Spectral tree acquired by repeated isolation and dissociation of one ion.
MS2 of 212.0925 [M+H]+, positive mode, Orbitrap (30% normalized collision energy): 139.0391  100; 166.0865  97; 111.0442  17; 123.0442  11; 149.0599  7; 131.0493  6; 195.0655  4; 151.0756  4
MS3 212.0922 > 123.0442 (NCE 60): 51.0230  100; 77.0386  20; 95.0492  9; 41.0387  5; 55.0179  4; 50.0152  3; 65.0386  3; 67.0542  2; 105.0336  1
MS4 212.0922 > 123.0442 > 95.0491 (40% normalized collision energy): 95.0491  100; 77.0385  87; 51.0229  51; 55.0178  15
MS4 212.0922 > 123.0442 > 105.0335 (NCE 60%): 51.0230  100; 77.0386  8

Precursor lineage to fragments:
C10H14NO4+ -(C3H7NO2)-> C7H7O2+ -(CO)-> C6H7O+
C10H14NO4+ -(C3H7NO2)-> C7H7O2+ -(H2O)-> C7H5O+
{"formula": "C10H13NO4", "smiles": "CC(N)(Cc1ccc(O)c(O)c1)C(=O)O", "name": "methyldopa"}
